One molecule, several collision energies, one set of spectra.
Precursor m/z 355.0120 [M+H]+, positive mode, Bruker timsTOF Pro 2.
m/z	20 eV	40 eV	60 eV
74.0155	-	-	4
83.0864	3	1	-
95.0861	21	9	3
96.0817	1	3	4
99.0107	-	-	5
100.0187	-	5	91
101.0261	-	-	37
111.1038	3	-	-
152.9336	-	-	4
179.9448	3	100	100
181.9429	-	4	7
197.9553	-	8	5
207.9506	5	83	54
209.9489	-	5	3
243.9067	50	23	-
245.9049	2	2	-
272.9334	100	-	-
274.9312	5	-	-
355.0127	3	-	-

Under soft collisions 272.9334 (C8H6BrN2O2S+) leads; under hard collisions 179.9448 (C7H3BrN+) leads.
Question: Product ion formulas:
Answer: 272.9334 C8H6BrN2O2S+; 243.9067 C7H3BrNO2S+; 179.9448 C7H3BrN+; 101.0261 C7H3N+; 100.0187 C7H2N+; 95.0861 C7H11+
Question: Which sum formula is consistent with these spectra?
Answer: C14H15BrN2O2S
Question: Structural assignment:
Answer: N#Cc1ccc(S(=O)(=O)N2CCC(C)=C(C)C2)cc1Br
